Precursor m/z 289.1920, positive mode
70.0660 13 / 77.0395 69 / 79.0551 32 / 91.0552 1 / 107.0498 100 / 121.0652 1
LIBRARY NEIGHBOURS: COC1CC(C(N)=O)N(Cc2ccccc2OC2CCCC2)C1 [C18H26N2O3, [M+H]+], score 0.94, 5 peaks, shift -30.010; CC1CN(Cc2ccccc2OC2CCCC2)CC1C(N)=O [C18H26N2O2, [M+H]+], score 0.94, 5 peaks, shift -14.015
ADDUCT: [M+H]+
NEUTRAL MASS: 288.1838
FORMULA: C17H24N2O2
PRECURSOR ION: C17H25N2O2+
DIAGNOSTIC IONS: 77.0395 = phenyl, 70.0660 = pyrrolinium (proline/pyrrolidine immonium)
SMILES: O=C(NCc1ccccc1OC1CCCC1)C1CCCN1
NAME: (2S)-N-{[2-(cyclopentyloxy)phenyl]methyl}pyrrolidine-2-carboxamide
INSTRUMENT: Bruker timsTOF Pro 2
COLLISION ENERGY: 60 eV
CCS: 175.5
